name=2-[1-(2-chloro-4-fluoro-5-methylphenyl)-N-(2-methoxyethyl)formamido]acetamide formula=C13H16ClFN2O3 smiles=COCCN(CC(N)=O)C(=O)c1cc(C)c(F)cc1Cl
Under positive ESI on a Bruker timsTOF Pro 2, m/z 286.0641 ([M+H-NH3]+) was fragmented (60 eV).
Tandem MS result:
143.0063 [100] C7H5ClF+; 107.0296 [61] C7H4F+; 108.0370 [37] C7H5F+; 171.0008 [19] C8H5ClFO+; 116.9904 [18]; 83.0295 [11]; 171.0130 [3]
